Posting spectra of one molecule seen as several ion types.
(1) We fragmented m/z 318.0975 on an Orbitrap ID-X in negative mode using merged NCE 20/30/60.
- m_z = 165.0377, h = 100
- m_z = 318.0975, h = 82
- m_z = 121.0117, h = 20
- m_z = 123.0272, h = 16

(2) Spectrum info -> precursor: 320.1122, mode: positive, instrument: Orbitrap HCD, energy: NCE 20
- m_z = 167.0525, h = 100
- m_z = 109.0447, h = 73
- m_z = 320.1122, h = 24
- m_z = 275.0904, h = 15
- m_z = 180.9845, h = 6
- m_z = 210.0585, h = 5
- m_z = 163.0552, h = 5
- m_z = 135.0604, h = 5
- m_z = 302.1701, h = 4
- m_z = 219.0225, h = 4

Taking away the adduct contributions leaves 319.1048 from 318.0975 as [M-H]-, 319.1049 from 320.1122 as [M+H]+.
Formula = C17H18FNO2S
Fragments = from the [M+H]+ precursor, 275.0904 C16H16FOS+; 210.0585 C10H12NO2S+; 167.0525 C9H11OS+; 163.0552 C10H8FO+; 109.0447 C7H6F+
Smiles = O=C(NCc1ccc(F)cc1)C1(c2cccs2)CCOCC1
